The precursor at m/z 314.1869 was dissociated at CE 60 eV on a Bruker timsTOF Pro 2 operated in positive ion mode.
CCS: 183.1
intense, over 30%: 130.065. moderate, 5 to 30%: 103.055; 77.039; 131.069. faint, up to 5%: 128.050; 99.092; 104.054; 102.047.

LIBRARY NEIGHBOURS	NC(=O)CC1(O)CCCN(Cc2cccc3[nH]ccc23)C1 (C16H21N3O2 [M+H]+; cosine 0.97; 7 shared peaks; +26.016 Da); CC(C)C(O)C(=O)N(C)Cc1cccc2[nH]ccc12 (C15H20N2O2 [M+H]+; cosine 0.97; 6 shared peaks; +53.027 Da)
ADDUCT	[M+H]+
CANDIDATE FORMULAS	C18H23N3O2 (+1.9 ppm), C10H27N5O4S (+4.0 ppm), C15H27N3O2S (-8.9 ppm); 26 CHNOPSFCl formulas within 10 ppm
FORMULA	C18H23N3O2
FRAGMENTS	130.065 C9H8N+, 128.050 C9H6N+, 99.092 C5H11N2+, 77.039 C6H5+
SMILES	O=C(O)C1(CN2CCN(Cc3cc4ccccc4[nH]3)CC2)CC1
